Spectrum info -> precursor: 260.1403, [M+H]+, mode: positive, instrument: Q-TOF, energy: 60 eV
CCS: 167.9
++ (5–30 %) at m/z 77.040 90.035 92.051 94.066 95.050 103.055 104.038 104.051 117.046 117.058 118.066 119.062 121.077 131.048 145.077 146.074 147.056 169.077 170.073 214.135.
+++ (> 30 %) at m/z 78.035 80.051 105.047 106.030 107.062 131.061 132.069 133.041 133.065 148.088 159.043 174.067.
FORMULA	C14H17N3O2
SMILES	Cc1n[nH]c2cc(NC(=O)C3(O)CCCC3)ccc12
